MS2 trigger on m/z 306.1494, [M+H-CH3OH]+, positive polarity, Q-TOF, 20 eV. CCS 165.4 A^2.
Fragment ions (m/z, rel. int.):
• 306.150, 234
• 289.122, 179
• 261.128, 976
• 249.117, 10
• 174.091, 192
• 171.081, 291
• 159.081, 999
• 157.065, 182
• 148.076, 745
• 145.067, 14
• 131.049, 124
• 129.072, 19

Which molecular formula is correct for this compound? C21H23NO3
Label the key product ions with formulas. 289.122 C20H17O2+, 174.091 C11H12NO+, 159.081 C11H11O+, 157.065 C11H9O+, 148.076 C9H10NO+
Neutral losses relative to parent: H3N (ammonia) to 289.122
Notes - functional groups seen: amide, methoxy, benzene ring, furan
What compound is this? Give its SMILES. COCc1cccc(CC(=O)NC(C)c2oc3ccccc3c2C)c1
